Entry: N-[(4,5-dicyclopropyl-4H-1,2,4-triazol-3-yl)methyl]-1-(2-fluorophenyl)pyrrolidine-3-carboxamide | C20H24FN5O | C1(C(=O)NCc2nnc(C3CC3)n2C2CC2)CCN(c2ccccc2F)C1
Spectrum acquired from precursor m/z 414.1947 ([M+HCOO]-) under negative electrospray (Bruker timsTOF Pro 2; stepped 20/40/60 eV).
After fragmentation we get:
137.0836 (30, C6H9N4-), 205.1096 (23, C10H13N4O-), 207.0947 (52, C11H12FN2O-), 247.1259 (79), 328.1575 (343, C17H19FN5O-), 368.1894 (999, C20H23FN5O-)
CCS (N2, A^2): 211.8
